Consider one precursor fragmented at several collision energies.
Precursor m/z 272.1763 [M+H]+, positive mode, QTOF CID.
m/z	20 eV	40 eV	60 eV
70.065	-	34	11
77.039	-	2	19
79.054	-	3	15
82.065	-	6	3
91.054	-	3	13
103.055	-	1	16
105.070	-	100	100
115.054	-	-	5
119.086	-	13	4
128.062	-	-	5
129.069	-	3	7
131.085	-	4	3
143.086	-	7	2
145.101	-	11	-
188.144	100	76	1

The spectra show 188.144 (C13H18N+) as the strongest signal at low energy, with 105.070 (C8H9+) taking its place at high energy.
FRAGMENTS	188.144 C13H18N+, 145.101 C11H13+, 119.086 C9H11+, 105.070 C8H9+, 103.055 C8H7+, 91.054 C7H7+, 79.054 C6H7+, 77.039 C6H5+
FORMULA	C16H21N3O
SMILES	Cc1ccc(CC2CCCN2Cc2nnc(C)o2)cc1
